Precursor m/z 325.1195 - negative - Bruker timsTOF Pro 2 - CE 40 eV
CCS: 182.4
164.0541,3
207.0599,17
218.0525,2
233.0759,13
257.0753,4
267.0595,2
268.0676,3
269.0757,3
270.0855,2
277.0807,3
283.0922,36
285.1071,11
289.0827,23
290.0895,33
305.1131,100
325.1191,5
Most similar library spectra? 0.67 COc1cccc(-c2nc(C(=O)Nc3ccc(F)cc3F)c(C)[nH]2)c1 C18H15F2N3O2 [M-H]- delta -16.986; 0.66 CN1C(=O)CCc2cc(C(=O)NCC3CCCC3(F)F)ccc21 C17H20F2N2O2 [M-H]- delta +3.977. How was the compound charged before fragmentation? [M-H]-. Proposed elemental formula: C16H20F2N2OS. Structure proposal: CC(C)(C)c1cc2c(=O)[nH]c(C3CCCC(F)(F)C3)nc2s1.
